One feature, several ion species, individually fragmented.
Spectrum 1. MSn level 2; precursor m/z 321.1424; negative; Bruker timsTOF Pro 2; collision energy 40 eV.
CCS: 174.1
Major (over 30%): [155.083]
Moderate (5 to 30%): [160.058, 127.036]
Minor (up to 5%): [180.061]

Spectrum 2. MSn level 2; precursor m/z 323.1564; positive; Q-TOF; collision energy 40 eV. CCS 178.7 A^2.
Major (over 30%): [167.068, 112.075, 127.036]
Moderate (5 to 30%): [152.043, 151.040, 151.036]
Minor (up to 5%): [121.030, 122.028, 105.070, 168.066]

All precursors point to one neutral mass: 322.1497 from 321.1424 as [M-H]-; 322.1491 from 323.1564 as [M+H]+.
Formula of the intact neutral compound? C17H20F2N2O2
For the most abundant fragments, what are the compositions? from the [M+H]+ precursor, 167.068 C10H9F2+; 152.043 C9H6F2+; 151.036 C9H5F2+; 127.036 C7H5F2+; 112.075 C6H10NO+
Report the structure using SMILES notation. CN1C(=O)CCCC1C(=O)NC1CCCc2c(F)cc(F)cc21
